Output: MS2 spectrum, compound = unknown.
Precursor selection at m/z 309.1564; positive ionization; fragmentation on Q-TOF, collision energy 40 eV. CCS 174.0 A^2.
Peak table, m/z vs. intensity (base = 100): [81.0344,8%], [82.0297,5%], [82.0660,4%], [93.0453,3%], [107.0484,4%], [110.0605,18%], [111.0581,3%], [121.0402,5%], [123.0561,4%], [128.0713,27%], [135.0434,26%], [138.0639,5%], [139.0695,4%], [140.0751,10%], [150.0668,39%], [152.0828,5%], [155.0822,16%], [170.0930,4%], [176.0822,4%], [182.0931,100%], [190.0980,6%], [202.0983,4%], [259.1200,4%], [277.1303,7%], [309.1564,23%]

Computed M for [M+H]+: 309.1564 - 1.0073 = 308.1491
Note: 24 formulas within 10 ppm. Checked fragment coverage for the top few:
C14H20N4O4 +2.2 ppm, 93%
C12H17FN8O -5.9 ppm, 79%
C14H20F4N2O -6.7 ppm, 55%
C9H18F2N8O2 -9.6 ppm, 78%
Note: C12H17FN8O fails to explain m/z 155.0822, but C14H20N4O4 accounts for it as C7H11N2O2+.
The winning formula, C14H20N4O4, shows a +2.2 ppm deviation and RDBE 7.
Candidate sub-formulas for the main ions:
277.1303 C13H17N4O3+, loss of methanol (CH4O)
190.0980 C10H12N3O+, loss of C4H9NO3
182.0931 C8H12N3O2+, loss of C6H9NO2
155.0822 C7H11N2O2+, loss of C7H10N2O2
150.0668 C7H8N3O+, loss of C7H13NO3
128.0713 C6H10NO2+, loss of C8H11N3O2
121.0402 C6H5N2O+, loss of C8H16N2O3
110.0605 C6H8NO+, loss of C8H13N3O3
81.0344 C5H5O+, loss of C9H16N4O3
Which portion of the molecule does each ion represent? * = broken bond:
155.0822 *N1CC2(CC(O)CNC2=O)C1
It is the C14H20N4O4 compound drawn as C1NC(=O)C2(CC1O)CN(c1cc(OC)nc(COC)n1)C2.
